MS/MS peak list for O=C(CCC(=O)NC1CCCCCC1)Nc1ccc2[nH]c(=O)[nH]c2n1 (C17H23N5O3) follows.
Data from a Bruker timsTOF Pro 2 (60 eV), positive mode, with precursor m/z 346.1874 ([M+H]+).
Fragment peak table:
Abundant [> 30 %]: m/z 72.045 [C3H6NO+],100.040 [C4H6NO2+],134.036 [C6H4N3O+],187.062 [C9H7N4O+]
Less abundant [5–30 %]: m/z 79.029 [C4H3N2+],82.029 [C4H4NO+],97.101 [C7H13+],106.041 [C5H4N3+],107.025 [C5H3N2O+],123.067 [C5H7N4+],130.066,151.062 [C6H7N4O+]
Low abundance [≤ 5 %]: m/z 69.071 [C5H9+],163.062 [C7H7N4O+],205.074
CCS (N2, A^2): 194.5
